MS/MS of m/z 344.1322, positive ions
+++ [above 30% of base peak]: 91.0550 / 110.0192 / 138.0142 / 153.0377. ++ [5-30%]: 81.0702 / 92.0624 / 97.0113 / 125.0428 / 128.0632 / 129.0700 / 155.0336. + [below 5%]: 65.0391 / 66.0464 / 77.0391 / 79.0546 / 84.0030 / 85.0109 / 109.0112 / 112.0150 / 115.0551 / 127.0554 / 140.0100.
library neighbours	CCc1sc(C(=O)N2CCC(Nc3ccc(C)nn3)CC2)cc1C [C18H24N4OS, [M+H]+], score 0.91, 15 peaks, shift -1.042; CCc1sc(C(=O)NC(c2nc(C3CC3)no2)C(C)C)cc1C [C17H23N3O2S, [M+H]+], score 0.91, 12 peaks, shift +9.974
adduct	[M+H]+
neutral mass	343.1242
candidate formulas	C10H23FN5O3PS (+1.7 ppm), C19H21NO3S (+2.1 ppm), C12H15F6N5 (+5.1 ppm); 63 CHNOPSFCl formulas within 10 ppm
formula	C19H21NO3S
fragments	153.0377 C8H9OS+, 138.0142 C7H6OS+, 110.0192 C6H6S+, 92.0624 C7H8+, 91.0550 C7H7+
diagnostic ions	91.0550 = benzyl/tropylium
groups	carboxylic acid; amide; benzene ring; pyrrolidine; thiophene
smiles	CCc1sc(C(=O)N2CC(C(=O)O)C(c3ccccc3)C2)cc1C
instrument	Bruker timsTOF Pro 2
collision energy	60 eV
ccs	184.1
